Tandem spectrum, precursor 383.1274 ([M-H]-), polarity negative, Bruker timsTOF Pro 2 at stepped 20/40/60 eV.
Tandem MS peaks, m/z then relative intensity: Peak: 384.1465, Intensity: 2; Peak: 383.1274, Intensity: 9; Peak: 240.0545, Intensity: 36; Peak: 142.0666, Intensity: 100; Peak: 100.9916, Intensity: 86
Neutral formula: C20H21ClN4O2
2D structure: c1ccnc2cc(CC(=O)NC3CC(Cn4cc(Cl)cn4)CC3O)ccc12
